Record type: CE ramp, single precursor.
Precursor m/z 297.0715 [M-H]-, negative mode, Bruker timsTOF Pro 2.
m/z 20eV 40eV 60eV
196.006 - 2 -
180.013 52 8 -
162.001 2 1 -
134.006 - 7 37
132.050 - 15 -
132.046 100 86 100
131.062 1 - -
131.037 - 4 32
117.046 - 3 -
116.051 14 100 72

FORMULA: C13H15FN2O3S
SMILES: Cc1ccc(C#N)cc1S(=O)(=O)N1CC(F)CC1CO
